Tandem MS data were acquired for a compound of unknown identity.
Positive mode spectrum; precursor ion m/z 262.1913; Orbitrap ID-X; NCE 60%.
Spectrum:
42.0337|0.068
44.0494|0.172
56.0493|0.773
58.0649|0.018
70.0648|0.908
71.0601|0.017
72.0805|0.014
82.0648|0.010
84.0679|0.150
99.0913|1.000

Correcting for [M+H]+, the parent compound comes out at 262.1913 - 1.0073 = 261.1840 Da.
Candidates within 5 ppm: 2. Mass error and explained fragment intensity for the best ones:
C15H23N3O -0.3 ppm, 100%
C12H24FN3O2 -4.7 ppm, 100%
Tied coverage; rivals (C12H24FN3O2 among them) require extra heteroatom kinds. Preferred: C15H23N3O, -0.3 ppm, RDBE 6.
Main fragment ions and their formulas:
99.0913 C5H11N2+, loss of C10H13NO
84.0679 C4H8N2+, loss of C11H16NO
70.0648 C4H8N+, loss of C11H16N2O
56.0493 C3H6N+, loss of C12H18N2O
44.0494 C2H6N+, loss of C13H18N2O
42.0337 C2H4N+, loss of C13H20N2O
Give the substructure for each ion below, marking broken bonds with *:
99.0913 *CN1CCNCC1
84.0679 *N1CCNCC1
70.0648 *CCNCC*
Verdict: Cc1cc(C)c(NC(=O)CN2CCNCC2)c(C)c1 (formula C15H23N3O).
